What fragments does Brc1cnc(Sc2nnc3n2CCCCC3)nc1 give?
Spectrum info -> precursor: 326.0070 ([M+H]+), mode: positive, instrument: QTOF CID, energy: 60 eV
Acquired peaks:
156.940 999
136.009 811
190.928 808
124.010 795
211.970 598
111.001 477
185.966 471
172.958 465
212.977 422
189.920 363
CCS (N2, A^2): 160.3
